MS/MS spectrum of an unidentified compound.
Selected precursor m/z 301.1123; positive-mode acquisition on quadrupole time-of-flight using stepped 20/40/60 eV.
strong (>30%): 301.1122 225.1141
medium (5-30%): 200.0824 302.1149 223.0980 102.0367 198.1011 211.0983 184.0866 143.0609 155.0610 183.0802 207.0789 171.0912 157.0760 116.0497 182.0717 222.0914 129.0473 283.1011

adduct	[M+H]+
precursor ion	C15H17N4OS+
formula	C15H16N4OS
rdbe	10
groups	aniline nitrogen, benzene ring, pyrazole, pyrimidine
smiles	Cc1cc2nc(N3CCS(=O)CC3)c3ccccc3n2n1
